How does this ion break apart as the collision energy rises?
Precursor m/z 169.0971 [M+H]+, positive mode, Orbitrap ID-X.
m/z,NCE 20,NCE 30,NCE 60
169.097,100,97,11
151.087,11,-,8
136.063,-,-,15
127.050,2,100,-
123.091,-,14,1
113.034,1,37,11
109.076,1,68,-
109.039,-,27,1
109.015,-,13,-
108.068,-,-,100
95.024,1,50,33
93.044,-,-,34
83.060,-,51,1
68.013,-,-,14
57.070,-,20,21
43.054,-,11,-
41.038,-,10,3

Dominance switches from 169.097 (C8H13N2O2+) to 108.068 (C6H8N2+) across the collision energy range.
Give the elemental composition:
C8H12N2O2
Putative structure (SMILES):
CC(C)(C)c1[nH]cnc1C(=O)O
